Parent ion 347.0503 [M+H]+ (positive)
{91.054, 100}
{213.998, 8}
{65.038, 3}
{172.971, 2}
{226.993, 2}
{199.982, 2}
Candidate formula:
C15H15BrN4O
Can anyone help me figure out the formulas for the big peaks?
213.998 C7H9BrN3+, 91.054 C7H7+
Which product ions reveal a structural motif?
91.054 = benzyl/tropylium
Which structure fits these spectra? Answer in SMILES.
Brc1cnc(N2CCN(Cc3ccccc3)C(=O)C2)nc1
Which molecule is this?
1-Benzyl-4-(5-bromopyrimidin-2-yl)piperazin-2-one
Which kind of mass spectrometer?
Orbitrap ID-X
Collision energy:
NCE 60
